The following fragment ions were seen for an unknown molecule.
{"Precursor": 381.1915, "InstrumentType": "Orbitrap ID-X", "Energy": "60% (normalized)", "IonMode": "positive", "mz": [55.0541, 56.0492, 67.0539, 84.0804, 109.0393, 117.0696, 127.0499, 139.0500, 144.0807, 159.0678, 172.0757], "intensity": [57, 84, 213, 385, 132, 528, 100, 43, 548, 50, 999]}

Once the [M+H]+ adduct is accounted for, M = 381.1915 - 1.0073 = 380.1842 Da.
Against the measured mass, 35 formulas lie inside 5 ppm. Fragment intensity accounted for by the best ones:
C15H25N8O2P +1.1 ppm, 100%
C21H24N4O3 -1.6 ppm, 100%
C14H21FN10O2 +2.4 ppm, 100%
Result: C21H24N4O3 (-1.6 ppm, RDBE 12). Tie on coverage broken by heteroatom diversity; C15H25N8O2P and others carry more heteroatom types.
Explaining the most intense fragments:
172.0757 C11H10NO+, loss of C10H15N3O2
144.0807 C10H10N+, loss of C11H15N3O3
127.0499 C5H7N2O2+, loss of C16H18N2O
109.0393 C5H5N2O+, loss of C16H20N2O2
84.0804 C5H10N+, loss of C16H15N3O3; tetrahydropyridinium (piperidine type)
67.0539 C5H7+, loss of C16H18N4O3
56.0492 C3H6N+, loss of C18H19N3O3
Cleavage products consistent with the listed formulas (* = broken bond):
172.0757 *C(=O)c1cc2c(C)cc(C)cc2[nH]1
144.0807 *c1cc2c(C)cc(C)cc2[nH]1
127.0499 *n1ncc(C(=O)O)c1C
109.0393 *C(=O)c1cnn(*)c1C
Solution: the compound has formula C21H24N4O3 and SMILES Cc1c(C(=O)O)cnn1C1CCN(C(=O)c2cc3c(C)cc(C)cc3[nH]2)CC1.
